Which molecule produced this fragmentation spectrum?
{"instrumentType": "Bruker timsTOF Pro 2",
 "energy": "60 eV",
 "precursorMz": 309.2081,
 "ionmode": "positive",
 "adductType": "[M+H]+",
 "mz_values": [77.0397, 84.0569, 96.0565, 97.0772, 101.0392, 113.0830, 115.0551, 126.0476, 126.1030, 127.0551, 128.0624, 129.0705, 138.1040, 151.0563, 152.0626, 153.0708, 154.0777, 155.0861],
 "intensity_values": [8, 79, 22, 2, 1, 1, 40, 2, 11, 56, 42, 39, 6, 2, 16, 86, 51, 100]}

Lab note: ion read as [M+H]+, so M = 309.2081 - 1.0073 = 308.2008 Da.
The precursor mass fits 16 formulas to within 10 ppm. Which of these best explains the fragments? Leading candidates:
C16H25FN4O -1.4 ppm, 57%
C19H24N4 +2.4 ppm, 100%
C9H22F2N10 +3.7 ppm, 79%
C11H28N6O2S +4.5 ppm, 61%
C19H24N4 was retained as the molecular formula: +2.4 ppm, RDBE 10, best fragment agreement.
Fragment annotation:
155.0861 C12H11+, loss of C7H14N4
154.0777 C12H10+, loss of C7H15N4
153.0708 C12H9+, loss of C7H16N4
152.0626 C12H8+, loss of C7H17N4
129.0705 C10H9+, loss of C9H16N4
128.0624 C10H8+, loss of C9H17N4
127.0551 C10H7+, loss of C9H18N4
96.0565 C4H6N3+, loss of C15H19N
84.0569 C3H6N3+, loss of C16H19N
These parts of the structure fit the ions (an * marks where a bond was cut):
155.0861 *C(C)c1ccc2ccccc2c1
154.0777 *C(C)c1ccc2ccccc2c1
153.0708 *C(C)c1ccc2ccccc2c1
129.0705 *c1ccc2ccccc2c1
The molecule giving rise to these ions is CCCn1c(C)nnc1CNC(C)c1ccc2ccccc2c1 (C19H24N4).
